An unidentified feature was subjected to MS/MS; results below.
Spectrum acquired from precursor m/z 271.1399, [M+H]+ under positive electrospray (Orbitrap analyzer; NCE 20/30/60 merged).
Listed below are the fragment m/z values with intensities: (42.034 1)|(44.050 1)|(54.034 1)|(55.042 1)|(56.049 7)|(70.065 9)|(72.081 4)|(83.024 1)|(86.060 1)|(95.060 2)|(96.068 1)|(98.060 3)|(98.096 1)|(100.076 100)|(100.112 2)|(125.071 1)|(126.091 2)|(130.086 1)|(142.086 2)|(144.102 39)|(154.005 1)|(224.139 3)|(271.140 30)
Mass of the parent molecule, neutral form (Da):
270.1328
PRECURSOR_FORMULA:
C11H19N4O4+
Which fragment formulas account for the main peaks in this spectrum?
144.102 C7H14NO2+, 100.076 C5H10NO+, 72.081 C4H10N+, 70.065 C4H8N+, 56.049 C3H6N+
Peak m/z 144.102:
C7H14NO2+
The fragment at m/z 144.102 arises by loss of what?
C4H5N3O2
Is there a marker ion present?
100.076 = methylene-morpholinium
What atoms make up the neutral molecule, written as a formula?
C11H18N4O4
RDB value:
5
Class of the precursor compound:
Organoheterocyclic compounds > Azoles > Imidazoles
Moieties:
alcohol; tertiary amine; nitro; morpholine; imidazole
What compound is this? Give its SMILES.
Cc1ncc([N+](=O)[O-])n1CC(O)CN1CCOCC1
Proposed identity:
Morinidazole (R enantiomer)
